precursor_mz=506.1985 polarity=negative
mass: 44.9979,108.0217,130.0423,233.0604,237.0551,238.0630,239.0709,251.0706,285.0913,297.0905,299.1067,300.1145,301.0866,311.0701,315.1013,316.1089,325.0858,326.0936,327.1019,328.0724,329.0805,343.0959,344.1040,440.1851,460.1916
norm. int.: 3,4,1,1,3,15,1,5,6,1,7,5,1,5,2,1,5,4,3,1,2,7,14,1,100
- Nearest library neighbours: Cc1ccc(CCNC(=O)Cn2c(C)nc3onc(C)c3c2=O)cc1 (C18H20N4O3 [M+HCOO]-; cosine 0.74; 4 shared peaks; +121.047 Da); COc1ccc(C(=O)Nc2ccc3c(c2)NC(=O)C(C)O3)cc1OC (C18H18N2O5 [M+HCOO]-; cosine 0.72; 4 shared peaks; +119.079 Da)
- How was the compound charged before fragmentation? [M+HCOO]-
- Possible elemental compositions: C28H28FNO4 (+0.1 ppm), C24H33ClN3O2P (+0.9 ppm), C22H37FNO2PS2 (+3.4 ppm); 86 CHNOPSFCl formulas within 5 ppm
- Which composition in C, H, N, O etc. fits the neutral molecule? C28H28FNO4
- Annotate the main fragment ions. 460.1916 C28H27FNO4-, 344.1040 C22H16O4-, 343.0959 C22H15O4-, 299.1067 C21H15O2-, 238.0630 C15H10O3-
- What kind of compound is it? Flavonoids / Hydroxyflavonoids
- SMILES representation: CC1=C(c2cccc(O)c2)C(c2ccc(OCCN3CC(CF)C3)cc2)Oc2ccc(O)cc21
- Instrument: Orbitrap ID-X
- Energy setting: NCE 15/20/60 merged
